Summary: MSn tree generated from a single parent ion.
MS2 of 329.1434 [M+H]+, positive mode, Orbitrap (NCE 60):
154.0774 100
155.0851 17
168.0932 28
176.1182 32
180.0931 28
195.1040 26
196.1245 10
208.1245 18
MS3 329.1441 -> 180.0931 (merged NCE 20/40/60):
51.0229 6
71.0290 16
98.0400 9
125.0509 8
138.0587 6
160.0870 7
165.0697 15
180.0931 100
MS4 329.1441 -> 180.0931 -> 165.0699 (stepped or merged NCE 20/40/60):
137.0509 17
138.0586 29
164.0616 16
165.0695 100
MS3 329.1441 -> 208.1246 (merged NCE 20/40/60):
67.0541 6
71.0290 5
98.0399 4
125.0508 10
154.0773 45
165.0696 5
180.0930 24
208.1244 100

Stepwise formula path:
C14H22FN4O2S+ -(C5H11NO2S)-> C9H11FN3+ -(CH3)-> C8H8FN3+
C14H22FN4O2S+ -(C3H7NO2S)-> C11H15FN3+
1. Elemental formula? C14H21FN4O2S
2. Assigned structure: CCc1ncnc(N2CCC(NS(=O)(=O)C3CC3)CC2)c1F
3. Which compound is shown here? N-[1-(6-ethyl-5-fluoropyrimidin-4-yl)piperidin-4-yl]cyclopropanesulfonamide
